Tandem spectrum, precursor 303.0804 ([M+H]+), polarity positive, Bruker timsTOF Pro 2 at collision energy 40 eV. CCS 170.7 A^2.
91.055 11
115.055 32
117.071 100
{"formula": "C15H14N2O3S", "smiles": "O=C(O)c1csc(CNC(=O)C2(c3ccccc3)CC2)n1"}
